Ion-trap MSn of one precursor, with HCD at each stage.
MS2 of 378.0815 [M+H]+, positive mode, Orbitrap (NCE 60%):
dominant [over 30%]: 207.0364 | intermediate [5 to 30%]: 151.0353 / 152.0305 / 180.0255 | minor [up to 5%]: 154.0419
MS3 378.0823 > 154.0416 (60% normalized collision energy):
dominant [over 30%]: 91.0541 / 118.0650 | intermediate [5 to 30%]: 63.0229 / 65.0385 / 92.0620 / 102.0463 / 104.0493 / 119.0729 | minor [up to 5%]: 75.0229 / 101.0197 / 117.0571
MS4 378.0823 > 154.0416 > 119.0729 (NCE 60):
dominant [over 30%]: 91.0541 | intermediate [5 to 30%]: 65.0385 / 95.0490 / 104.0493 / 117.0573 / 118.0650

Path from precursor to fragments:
C18H15ClF2N3O2+ -(C10H6F2N2O2)-> C8H9ClN+ -(Cl)-> C8H9N+
Empirical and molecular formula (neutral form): C18H14ClF2N3O2. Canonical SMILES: O=C(NCC(O)c1cccc(Cl)c1)c1cn[nH]c1-c1c(F)cccc1F.
